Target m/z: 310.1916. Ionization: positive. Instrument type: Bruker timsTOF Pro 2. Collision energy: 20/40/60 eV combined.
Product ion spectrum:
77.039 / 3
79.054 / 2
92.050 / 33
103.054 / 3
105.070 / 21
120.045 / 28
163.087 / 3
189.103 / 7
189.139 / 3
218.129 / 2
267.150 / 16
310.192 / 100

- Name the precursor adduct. [M+H]+
- Chemical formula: C19H23N3O
- Structure, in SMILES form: Cc1cncc(C(=O)N2CCN(CCc3ccccc3)CC2)c1
- What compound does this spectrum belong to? 1-(5-methylpyridine-3-carbonyl)-4-(2-phenylethyl)piperazine
